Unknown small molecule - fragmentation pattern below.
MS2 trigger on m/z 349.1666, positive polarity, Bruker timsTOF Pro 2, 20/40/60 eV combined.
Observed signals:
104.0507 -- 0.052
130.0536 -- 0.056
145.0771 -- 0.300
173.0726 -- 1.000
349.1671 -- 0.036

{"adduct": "[M+H]+", "formula": "C20H20N4O2", "smiles": "c1(C)nc2cc(C(=O)Nc3ccccc3N3CCCC3=O)ccc2n1C"}
